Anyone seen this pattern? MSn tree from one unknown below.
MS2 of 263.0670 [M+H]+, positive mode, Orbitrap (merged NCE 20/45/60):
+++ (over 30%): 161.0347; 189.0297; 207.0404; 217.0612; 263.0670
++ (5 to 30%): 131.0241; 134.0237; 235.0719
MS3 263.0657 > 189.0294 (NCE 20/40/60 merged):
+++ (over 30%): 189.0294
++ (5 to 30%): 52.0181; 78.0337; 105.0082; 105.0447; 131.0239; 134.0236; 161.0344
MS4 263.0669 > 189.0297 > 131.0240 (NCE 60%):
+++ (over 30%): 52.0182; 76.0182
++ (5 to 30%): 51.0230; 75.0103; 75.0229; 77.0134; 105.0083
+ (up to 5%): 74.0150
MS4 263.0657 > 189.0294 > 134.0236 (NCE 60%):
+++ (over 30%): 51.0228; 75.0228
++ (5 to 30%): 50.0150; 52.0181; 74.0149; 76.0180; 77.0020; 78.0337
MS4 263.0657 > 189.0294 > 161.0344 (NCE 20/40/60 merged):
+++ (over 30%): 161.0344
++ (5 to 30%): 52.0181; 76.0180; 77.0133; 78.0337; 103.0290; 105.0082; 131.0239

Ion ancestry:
C12H11N2O5+ -(C3H6O2)-> C9H5N2O3+ -(C2H2O2)-> C7H3N2O+
C12H11N2O5+ -(C3H6O2)-> C9H5N2O3+ -(C2HNO)-> C7H4NO2+
C12H11N2O5+ -(C3H6O2)-> C9H5N2O3+ -(CO)-> C8H5N2O2+
Question: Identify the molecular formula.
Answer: C12H10N2O5
Question: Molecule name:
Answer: cinoxacin
Question: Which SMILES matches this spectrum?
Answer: c12cc3c(cc1OCO2)c(=O)c(C(=O)O)nn3CC
